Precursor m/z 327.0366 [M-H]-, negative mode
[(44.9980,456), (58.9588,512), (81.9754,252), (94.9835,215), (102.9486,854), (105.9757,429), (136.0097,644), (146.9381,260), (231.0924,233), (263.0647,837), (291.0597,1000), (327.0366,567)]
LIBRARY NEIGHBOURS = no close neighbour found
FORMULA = C17H13ClN2OS
NEUTRAL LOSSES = ClH (hydrogen chloride) to 291.0597
SMILES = CC(=NNC(=O)c1cccc2ccccc12)c1ccc(Cl)s1
INSTRUMENT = Orbitrap ID-X, MSn scans merged into one pseudo-MS2
COLLISION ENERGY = NCE 20/30/40/60 merged
